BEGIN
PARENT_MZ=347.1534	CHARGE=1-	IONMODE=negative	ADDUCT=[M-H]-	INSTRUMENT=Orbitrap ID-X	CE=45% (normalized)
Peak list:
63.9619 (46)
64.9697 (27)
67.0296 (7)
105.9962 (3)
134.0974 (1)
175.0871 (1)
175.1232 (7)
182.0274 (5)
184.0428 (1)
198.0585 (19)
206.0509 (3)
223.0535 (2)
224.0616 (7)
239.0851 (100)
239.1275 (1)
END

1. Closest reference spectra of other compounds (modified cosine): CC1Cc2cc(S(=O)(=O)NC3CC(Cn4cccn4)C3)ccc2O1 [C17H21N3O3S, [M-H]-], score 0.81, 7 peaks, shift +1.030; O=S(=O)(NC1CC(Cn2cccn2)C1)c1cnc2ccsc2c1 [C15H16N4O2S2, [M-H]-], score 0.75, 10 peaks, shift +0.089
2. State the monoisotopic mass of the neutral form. 348.1620
3. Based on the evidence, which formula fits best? C17H24N4O2S
4. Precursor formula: C17H23N4O2S-
5. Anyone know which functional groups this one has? aniline nitrogen; sulfonamide; benzene ring; pyrazole
6. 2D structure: C1C(Cn2cccn2)CC1NS(=O)(=O)c1ccc(C)c(N(C)C)c1
